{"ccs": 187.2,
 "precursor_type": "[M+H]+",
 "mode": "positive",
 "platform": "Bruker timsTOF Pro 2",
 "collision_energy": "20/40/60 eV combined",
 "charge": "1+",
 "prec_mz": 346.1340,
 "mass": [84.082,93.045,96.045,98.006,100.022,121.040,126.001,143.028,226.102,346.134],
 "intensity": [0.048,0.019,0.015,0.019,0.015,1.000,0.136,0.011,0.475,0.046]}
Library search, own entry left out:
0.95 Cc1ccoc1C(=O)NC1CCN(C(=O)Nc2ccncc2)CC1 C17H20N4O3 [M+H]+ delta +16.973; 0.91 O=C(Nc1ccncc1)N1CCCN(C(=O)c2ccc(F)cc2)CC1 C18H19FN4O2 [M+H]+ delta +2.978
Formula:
C16H19N5O2S
Motif-indicating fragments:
84.082 = tetrahydropyridinium (piperidine type)
Structure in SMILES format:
Cc1ncsc1C(=O)NC1CCN(C(=O)Nc2ccncc2)CC1
Assigned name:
4-(4-methyl-1,3-thiazole-5-amido)-N-(pyridin-4-yl)piperidine-1-carboxamide
